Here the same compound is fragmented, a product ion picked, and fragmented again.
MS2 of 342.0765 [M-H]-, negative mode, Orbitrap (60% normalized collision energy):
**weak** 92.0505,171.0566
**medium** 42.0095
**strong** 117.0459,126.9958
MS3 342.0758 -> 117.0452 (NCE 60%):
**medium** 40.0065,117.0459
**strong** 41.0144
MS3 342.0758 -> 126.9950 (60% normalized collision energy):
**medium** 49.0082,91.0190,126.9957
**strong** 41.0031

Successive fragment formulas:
C16H13ClN5O2- -(C10H9N5O)-> C6H4ClO-
1. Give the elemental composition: C16H14ClN5O2
2. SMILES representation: O=C(COc1ccc(Cl)cc1)NCc1nnnn1-c1ccccc1
